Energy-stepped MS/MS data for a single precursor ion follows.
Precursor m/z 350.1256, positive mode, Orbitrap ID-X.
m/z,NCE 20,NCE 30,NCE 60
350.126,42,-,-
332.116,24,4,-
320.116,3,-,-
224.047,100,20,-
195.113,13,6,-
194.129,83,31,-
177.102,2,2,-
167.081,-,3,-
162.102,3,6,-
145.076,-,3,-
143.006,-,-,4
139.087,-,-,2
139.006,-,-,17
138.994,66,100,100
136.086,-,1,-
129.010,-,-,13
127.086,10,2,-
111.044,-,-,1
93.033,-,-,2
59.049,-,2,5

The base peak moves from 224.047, C11H11ClNO2+, at the lowest energy to 138.994, C7H4ClO+, at the highest.
- By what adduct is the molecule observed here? [M+H]+
- Molecular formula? C17H20ClN3O3
- 2D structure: COCCn1cc(C2OCCC2NC(=O)c2ccc(Cl)cc2)cn1
